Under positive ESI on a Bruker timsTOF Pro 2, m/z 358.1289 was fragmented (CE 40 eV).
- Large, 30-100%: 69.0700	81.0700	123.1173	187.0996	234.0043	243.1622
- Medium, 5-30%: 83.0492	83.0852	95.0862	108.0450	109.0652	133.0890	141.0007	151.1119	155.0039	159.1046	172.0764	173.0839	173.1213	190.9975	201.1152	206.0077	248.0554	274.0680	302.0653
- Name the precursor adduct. [M+H]+
- Which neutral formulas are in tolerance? C17H21F2NO3S (+1.7 ppm), C13H20N5O5P (+4.0 ppm), C10H22ClFN7O2P (-8.1 ppm), C14H23Cl2F2N3O (+8.4 ppm); 75 CHNOPSFCl formulas within 10 ppm
- What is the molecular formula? C17H21F2NO3S
- Calculated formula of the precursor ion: C17H22F2NO3S+
- For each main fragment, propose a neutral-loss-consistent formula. 187.0996 C12H13NO+; 123.1173 C9H15+; 81.0700 C6H9+
- Which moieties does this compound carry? amide, sulfone, benzene ring
- Please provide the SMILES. CC(C)=CC1C(C(=O)Nc2ccc(S(=O)(=O)C(F)F)cc2)C1(C)C
- Which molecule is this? N-(4-difluoromethanesulfonylphenyl)-2,2-dimethyl-3-(2-methylprop-1-en-1-yl)cyclopropane-1-carboxamide
